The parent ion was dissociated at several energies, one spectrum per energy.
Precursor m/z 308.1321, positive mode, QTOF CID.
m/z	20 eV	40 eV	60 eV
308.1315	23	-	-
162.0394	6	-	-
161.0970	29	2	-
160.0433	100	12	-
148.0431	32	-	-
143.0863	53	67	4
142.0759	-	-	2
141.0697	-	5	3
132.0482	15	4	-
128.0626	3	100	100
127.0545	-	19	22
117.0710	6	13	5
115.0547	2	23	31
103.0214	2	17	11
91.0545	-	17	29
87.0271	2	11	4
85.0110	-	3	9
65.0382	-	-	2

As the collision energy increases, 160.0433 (C6H10NO2S+) gives way to 128.0626 (C10H8+) as the dominant ion.
{"adduct": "[M+H]+", "fragments": "161.0970 C11H13O+, 160.0433 C6H10NO2S+, 148.0431 C5H10NO2S+, 143.0863 C11H11+, 132.0482 C5H10NOS+, 128.0626 C10H8+, 127.0545 C10H7+, 117.0710 C9H9+", "formula": "C16H21NO3S", "name": "3-hydroxy-N-{[(2R,3S)-2-phenyloxolan-3-yl]methyl}thiolane-3-carboxamide", "smiles": "O=C(NCC1CCOC1c1ccccc1)C1(O)CCSC1"}
